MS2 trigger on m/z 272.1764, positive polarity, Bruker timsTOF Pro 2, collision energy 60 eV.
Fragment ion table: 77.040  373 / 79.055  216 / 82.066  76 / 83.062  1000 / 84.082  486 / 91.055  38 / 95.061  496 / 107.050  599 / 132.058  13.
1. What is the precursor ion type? [M+H]+
2. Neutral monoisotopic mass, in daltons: 271.1685
3. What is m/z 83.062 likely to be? C4H7N2+
4. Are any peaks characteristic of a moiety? 91.055 = benzyl/tropylium; 77.040 = phenyl
5. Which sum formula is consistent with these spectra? C16H21N3O
6. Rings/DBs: 8
7. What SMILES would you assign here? C1c2ccccc2OC(C)(C)CN1Cc1cncn1C
8. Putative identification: 2,2-dimethyl-4-[(1-methyl-1H-imidazol-5-yl)methyl]-2,3,4,5-tetrahydro-1,4-benzoxazepine
